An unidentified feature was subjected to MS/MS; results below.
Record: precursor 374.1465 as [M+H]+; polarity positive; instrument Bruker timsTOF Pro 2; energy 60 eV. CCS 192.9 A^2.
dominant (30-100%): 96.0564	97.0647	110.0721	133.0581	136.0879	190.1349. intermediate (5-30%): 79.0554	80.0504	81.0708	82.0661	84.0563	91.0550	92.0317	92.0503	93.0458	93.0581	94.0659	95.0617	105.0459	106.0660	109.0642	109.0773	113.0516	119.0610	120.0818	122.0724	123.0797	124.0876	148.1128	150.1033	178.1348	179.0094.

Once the [M+H]+ adduct is accounted for, M = 374.1465 - 1.0073 = 373.1392 Da.
Elemental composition C15H21F2N5O2S (+2.2 ppm, RDBE 7), picked from 88 formulas within 10 ppm.
Interpretation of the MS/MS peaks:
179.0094 C5H5F2N2OS+, loss of C10H17N3O
133.0581 C5H7F2N2+, loss of C10H15N3O2S
84.0563 C3H6N3+, loss of C12H16F2N2O2S
81.0708 C6H9+, loss of C9H13F2N5O2S
For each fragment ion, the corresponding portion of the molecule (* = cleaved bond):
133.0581 *c1cnn(CC(F)F)c1
84.0563 *Nc1cc(*)[nH]n1
81.0708 *CCCCCC*
Record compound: N-(5-cycloheptyl-1H-pyrazol-3-yl)-1-(2,2-difluoroethyl)-1H-pyrazole-4-sulfonamide [C15H21F2N5O2S] O=S(=O)(Nc1cc(C2CCCCCC2)[nH]n1)c1cnn(CC(F)F)c1
